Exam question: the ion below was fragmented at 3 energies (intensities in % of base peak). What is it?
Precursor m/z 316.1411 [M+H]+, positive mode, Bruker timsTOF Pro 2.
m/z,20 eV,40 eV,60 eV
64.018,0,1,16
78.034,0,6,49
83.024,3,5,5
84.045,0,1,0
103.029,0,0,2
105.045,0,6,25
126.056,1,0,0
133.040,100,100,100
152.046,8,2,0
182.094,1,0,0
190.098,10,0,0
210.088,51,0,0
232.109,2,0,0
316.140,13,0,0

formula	C15H17N5O3
smiles	Cc1noc(C2CN(C(=O)c3ccc(C#N)n3C)CC(C)O2)n1
name	1-methyl-5-[(2R,6R)-2-methyl-6-(3-methyl-1,2,4-oxadiazol-5-yl)morpholine-4-carbonyl]-1H-pyrrole-2-carbonitrile
